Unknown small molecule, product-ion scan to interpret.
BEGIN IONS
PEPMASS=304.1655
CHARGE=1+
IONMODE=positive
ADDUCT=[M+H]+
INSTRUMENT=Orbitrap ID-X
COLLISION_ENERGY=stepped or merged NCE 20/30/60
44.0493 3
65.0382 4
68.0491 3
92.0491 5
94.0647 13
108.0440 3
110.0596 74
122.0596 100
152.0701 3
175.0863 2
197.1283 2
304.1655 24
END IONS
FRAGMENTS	122.0596 C7H8NO+; 110.0596 C6H8NO+; 94.0647 C6H8N+; 92.0491 C6H6N+
FORMULA	C16H21N3O3
RDBE	8
SMILES	c1(CN(C)C(=O)CCc2c(C)noc2C)cccnc1OC
NAME	3-(3,5-DIMETHYL-1,2-OXAZOL-4-YL)-N-[(2-METHOXYPYRIDIN-3-YL)METHYL]-N-METHYLPROPANAMIDE
